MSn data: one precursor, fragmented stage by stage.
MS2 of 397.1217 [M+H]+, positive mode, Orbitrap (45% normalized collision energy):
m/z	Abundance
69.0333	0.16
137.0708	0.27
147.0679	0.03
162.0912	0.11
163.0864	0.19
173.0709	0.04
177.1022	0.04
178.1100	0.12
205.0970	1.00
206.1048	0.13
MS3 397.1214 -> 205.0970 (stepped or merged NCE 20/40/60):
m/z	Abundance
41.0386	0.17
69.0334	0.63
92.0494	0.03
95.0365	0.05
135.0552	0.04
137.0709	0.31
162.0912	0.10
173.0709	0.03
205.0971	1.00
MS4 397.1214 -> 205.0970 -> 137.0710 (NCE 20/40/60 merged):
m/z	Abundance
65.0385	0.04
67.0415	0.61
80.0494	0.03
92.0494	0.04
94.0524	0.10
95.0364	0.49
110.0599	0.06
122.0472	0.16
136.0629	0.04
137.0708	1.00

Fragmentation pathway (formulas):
C21H21N2O4S+ -(C10H8O2S)-> C11H13N2O2+ -(C4H4O)-> C7H9N2O+
1. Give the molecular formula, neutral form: C21H20N2O4S
2. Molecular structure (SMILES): COc1cc(NS(=O)(=O)c2ccc3ccccc3c2)ccc1N1CCCC1=O
